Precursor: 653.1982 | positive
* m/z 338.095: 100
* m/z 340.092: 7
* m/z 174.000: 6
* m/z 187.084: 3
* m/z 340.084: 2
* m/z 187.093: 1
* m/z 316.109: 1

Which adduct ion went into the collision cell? [2M+Na]+. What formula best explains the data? C16H17N3O2S. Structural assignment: CN(C)C(=O)c1ccc(NC(=O)CSc2ccccn2)cc1. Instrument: Bruker timsTOF Pro 2. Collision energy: 40 eV. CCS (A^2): 249.2.
